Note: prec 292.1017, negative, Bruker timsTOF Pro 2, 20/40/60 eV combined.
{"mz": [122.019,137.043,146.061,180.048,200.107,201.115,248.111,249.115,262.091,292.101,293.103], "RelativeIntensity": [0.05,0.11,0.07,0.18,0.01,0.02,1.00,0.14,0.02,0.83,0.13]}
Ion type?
[M-H]-
Candidate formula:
C15H19NO3S
Propose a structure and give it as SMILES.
c1cc(C(=O)N2CCC(C)(C(=O)O)C2)ccc1CSC
